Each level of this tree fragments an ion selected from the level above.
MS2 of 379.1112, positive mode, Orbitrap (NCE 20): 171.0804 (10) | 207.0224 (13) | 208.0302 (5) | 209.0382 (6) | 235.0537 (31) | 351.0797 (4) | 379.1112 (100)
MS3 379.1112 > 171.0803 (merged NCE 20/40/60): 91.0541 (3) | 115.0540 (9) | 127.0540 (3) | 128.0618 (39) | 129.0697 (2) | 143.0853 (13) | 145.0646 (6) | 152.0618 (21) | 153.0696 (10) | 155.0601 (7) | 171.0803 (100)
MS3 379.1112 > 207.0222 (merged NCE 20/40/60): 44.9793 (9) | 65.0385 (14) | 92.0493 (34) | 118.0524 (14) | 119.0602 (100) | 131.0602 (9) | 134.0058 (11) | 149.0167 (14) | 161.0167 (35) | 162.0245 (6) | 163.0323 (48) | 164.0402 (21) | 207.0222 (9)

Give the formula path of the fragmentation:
C21H19N2O3S+ -(C9H8N2O2S)-> C12H11O+
C21H19N2O3S+ -(C12H12O)-> C9H7N2O2S+
Q: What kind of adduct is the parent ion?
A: [M+H]+
Q: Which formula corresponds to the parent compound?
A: C21H18N2O3S
Q: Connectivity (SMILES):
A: O=C(O)Cn1c(SCCOc2cccc3ccccc23)nc2ccccc21
